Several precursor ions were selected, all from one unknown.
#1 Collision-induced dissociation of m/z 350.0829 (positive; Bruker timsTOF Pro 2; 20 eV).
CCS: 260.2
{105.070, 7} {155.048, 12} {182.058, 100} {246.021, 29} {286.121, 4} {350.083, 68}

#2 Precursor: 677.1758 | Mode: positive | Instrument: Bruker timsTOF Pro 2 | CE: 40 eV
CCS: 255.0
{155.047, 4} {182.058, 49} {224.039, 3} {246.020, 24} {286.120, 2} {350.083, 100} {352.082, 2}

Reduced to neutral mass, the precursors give 327.0937 from 350.0829 as [M+Na]+, 327.0933 from 677.1758 as [2M+Na]+.
{"formula": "C18H17NO3S", "fragments": "from the [M+Na]+ precursor, 246.021 C10H9NNaO3S+; 182.058 C10H9NNaO+; 105.070 C8H9+", "smiles": "CC(c1ccccc1)S(=O)(=O)Cc1cc(-c2ccccc2)on1"}
